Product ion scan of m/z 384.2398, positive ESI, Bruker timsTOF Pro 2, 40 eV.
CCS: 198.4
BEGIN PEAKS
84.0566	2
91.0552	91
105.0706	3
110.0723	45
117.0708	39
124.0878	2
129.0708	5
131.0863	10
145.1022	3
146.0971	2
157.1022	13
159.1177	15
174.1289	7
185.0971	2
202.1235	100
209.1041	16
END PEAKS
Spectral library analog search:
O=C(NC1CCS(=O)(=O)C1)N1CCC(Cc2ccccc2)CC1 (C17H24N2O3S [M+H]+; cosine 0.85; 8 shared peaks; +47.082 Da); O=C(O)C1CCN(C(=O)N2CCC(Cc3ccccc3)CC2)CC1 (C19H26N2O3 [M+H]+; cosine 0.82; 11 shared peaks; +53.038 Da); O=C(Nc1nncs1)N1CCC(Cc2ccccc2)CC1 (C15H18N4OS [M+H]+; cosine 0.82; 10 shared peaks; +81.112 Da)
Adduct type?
[M+H]+
MONOISOTOPIC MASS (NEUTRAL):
383.2321
Give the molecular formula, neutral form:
C21H29N5O2
How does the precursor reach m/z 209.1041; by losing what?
C12H17N
Give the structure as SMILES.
COC1CC(c2nncn2C)N(C(=O)N2CCC(Cc3ccccc3)CC2)C1
